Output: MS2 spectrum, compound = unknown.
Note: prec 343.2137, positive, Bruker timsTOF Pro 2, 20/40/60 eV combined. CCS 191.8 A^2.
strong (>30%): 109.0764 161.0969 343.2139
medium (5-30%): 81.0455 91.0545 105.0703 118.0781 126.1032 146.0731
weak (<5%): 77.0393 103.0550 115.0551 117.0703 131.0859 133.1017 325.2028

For [M+H]+ the neutral molecule weighs 343.2137 - 1.0073 = 342.2064.
Searched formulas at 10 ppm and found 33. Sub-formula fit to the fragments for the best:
C16H27FN4O3 -0.9 ppm, 93%
C19H26N4O2 +2.5 ppm, 95%
C12H23FN10O +7.0 ppm, 93%
C16H30N4O2S -7.4 ppm, 93%
Candidate C19H26N4O2 preferred (+2.5 ppm, RDBE 9); candidates such as C16H27FN4O3 achieve the same coverage only with more heteroatom kinds.
Fragment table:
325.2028 C19H25N4O+, loss of water (H2O)
161.0969 C11H13O+, loss of C8H14N4O
146.0731 C8H8N3+, loss of C11H19NO2
126.1032 C6H12N3+, loss of C13H15NO2
118.0781 C9H10+, loss of C10H17N4O2
109.0764 C6H9N2+, loss of C13H18N2O2
81.0455 C4H5N2+, loss of C15H22N2O2
Which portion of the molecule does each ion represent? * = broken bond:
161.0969 *C(=O)c1ccc(C(C)(C)C)cc1
126.1032 *NCc1nccn1CC
109.0764 *Cc1nccn1CC
ID: C(NC(=O)c1ccc(C(C)(C)C)cc1)C(=O)NCc1nccn1CC  FORMULA: C19H26N4O2
